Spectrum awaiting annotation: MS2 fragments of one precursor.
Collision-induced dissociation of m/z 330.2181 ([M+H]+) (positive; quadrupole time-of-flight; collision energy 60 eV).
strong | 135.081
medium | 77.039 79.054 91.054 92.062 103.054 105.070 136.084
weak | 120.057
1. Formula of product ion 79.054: C6H7+
2. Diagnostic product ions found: 91.054 = benzyl/tropylium, 77.039 = phenyl
3. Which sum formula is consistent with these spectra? C19H27N3O2
4. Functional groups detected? methoxy; tertiary amine; benzene ring; piperidine
5. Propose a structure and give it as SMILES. Cc1cc(OC)ccc1CN1CCCC(c2noc(C(C)C)n2)C1
